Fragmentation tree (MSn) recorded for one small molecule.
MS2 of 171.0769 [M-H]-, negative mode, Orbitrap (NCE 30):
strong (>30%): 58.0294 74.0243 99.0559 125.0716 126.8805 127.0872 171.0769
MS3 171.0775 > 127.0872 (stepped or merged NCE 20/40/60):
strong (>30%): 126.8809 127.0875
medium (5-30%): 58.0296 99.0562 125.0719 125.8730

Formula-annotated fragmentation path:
C7H11N2O3- -(CO2)-> C6H11N2O-
formula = C7H12N2O3
name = H-pro-gly-oh
smiles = C1CCC(C(=O)NCC(=O)O)N1
